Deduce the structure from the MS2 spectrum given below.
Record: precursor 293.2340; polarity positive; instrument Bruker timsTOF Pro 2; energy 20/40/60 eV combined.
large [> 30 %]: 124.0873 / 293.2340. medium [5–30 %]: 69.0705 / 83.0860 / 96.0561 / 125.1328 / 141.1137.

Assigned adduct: [M+H]+. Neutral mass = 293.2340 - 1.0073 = 292.2267 Da.
6 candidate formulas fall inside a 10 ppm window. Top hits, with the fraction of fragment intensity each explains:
C16H28N4O +1.4 ppm, 100%
C13H29FN4O2 -2.5 ppm, 22%
C14H33N2O2P -4.2 ppm, 100%
C15H32O5 +6.0 ppm, 0%
C9H25FN10 +6.7 ppm, 36%
Tie-break: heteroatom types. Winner C16H28N4O (+1.4 ppm, RDBE 5); runner-up C14H33N2O2P needs more element kinds.
Fragment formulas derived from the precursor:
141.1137 C6H13N4+, loss of C10H16O
125.1328 C9H17+, loss of C7H12N4O
124.0873 C6H10N3+, loss of C10H19NO
96.0561 C4H6N3+, loss of C12H23NO
83.0860 C6H11+, loss of C10H18N4O
69.0705 C5H9+, loss of C11H20N4O
Annotation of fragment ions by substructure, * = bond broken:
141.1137 *NCCCc1ncn(C)n1
125.1328 *C1CC(C)CC(C)(C)C1
124.0873 *CCCc1ncn(C)n1
96.0561 *Cc1ncn(C)n1
Best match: CC1CC(C(=O)NCCCc2ncn(C)n2)CC(C)(C)C1 [C16H28N4O]
